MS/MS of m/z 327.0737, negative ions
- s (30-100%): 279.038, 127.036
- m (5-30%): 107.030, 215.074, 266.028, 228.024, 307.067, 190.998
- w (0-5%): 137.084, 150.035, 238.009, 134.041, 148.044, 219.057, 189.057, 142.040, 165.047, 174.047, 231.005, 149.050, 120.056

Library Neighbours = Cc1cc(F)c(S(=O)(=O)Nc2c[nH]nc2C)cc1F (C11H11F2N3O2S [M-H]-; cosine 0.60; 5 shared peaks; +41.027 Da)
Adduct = [M-H]-
Neutral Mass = 328.0806
Formula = C13H14F2N4O2S
Fragments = 279.038 C11H8FN4O2S-; 127.036 C7H5F2-; 107.030 C7H4F-
Smiles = Cc1cc(S(=O)(=O)Nc2nc3n(n2)CCCC3)c(F)cc1F
Instrument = Bruker timsTOF Pro 2
Collision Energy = 40 eV
Ccs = 253.7
